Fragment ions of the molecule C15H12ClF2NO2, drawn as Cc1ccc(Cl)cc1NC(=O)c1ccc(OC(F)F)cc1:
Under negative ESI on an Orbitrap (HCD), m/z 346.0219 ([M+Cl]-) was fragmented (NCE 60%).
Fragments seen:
+++ 30-100%: 121.029 166.006 93.034 143.031. ++ 5-30%: 310.044 292.033 272.028 224.026 75.023 130.030.
